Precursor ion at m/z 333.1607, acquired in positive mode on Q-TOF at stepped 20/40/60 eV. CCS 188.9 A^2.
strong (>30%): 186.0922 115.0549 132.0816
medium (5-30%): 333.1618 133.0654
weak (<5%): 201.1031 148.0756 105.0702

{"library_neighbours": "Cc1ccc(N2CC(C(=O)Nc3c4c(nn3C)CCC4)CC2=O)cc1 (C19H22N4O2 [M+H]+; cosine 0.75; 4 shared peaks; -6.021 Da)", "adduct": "[M+H-H2O]+", "neutral_mass": "350.1630", "candidate_formulas": "C21H22N2O3 (+2.7 ppm), C13H23F5N2O3 (+3.2 ppm), C13H27ClN6OS (-4.5 ppm), C16H28F2N2S2 (-6.3 ppm), C16H20F2N6O (-7.6 ppm); 55 CHNOPSFCl formulas within 10 ppm", "formula": "C21H22N2O3", "fragments": "201.1031 C12H13N2O+, 186.0922 C12H12NO+, 133.0654 C9H9O+, 132.0816 C9H10N+, 115.0549 C9H7+", "smiles": "O=C(CCN1C(=O)CCc2ccccc21)NC1c2ccccc2CC1O"}
